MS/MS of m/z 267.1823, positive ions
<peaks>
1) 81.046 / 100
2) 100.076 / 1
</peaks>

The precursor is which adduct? [M+H]+. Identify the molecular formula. C13H22N4O2. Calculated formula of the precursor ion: C13H23N4O2+. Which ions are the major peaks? 81.046 C4H5N2+. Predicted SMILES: c1cnn(C(C)C)c1CN1CC(OC)CC1C(N)=O. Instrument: Bruker timsTOF Pro 2. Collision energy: 60 eV. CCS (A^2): 161.4.
